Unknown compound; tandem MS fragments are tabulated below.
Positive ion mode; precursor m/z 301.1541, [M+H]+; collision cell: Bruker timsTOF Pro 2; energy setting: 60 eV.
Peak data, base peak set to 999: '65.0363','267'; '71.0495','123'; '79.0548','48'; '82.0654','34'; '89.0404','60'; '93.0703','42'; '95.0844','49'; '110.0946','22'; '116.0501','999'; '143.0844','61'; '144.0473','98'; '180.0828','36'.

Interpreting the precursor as [M+H]+ gives M = 301.1541 - 1.0073, i.e. 300.1468 Da.
Entry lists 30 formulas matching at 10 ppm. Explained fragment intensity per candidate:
C11H21N6O2P +1.5 ppm, 91%
C17H20N2O3 -1.9 ppm, 96%
C10H17FN8O2 +3.2 ppm, 96%
C13H16N8O +7.1 ppm, 78%
Equal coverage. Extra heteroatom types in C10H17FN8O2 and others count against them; C17H20N2O3 stands (-1.9 ppm, RDBE 9).
What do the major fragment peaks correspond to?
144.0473 C9H6NO+, loss of C8H15NO2
116.0501 C8H6N+, loss of C9H15NO3
93.0703 C7H9+, loss of C10H12N2O3
89.0404 C7H5+, loss of C10H16N2O3
82.0654 C5H8N+, loss of C12H13NO3
79.0548 C6H7+, loss of C11H14N2O3
71.0495 C4H7O+, loss of C13H14N2O2
Portions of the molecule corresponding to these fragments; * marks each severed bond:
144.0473 *C(=O)c1cccc2[nH]ccc12
116.0501 *c1cccc2[nH]ccc12
82.0654 *C1CCCN(*)C1
Hence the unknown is O=C(O)CCC1CCCN(C(=O)c2cccc3[nH]ccc23)C1, corresponding to C17H20N2O3.
